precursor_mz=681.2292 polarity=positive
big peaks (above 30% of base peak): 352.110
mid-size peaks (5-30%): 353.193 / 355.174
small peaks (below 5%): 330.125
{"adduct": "[2M+Na]+", "neutral_mass": "329.1198", "formula": "C17H19N3O2S", "instrument": "Bruker timsTOF Pro 2", "collision_energy": "20 eV", "ccs": "245.9"}
